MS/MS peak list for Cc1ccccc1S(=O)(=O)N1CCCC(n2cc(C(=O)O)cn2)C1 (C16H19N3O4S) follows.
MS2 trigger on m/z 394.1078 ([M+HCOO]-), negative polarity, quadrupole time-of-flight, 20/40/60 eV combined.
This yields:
348.102:100[C16H18N3O4S-] 304.112:22[C15H18N3O2S-] 155.017:17[C7H7O2S-] 170.026:5 67.031:3[C3H3N2-] 91.055:3[C7H7-] 214.064:2
